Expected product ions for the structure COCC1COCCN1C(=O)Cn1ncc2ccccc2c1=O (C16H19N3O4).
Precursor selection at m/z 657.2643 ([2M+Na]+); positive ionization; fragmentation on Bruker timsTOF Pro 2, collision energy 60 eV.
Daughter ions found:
-----
• (288.135 8)
• (340.128 100)
-----
CCS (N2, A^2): 240.2
